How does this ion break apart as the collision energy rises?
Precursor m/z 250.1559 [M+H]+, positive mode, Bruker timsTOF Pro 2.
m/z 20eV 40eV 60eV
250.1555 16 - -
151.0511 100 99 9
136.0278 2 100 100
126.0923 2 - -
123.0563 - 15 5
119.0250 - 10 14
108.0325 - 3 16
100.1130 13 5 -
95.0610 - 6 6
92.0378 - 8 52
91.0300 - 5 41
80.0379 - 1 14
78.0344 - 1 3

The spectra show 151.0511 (C7H7N2O2+) as the strongest signal at low energy, with 136.0278 (C6H4N2O2+) taking its place at high energy.
fragments	151.0511 C7H7N2O2+; 136.0278 C6H4N2O2+; 123.0563 C6H7N2O+; 119.0250 C6H3N2O+; 108.0325 C5H4N2O+; 100.1130 C6H14N+; 92.0378 C5H4N2+; 91.0300 C5H3N2+
formula	C13H19N3O2
smiles	COc1ncccc1NC(=O)N1CCC(C)CC1
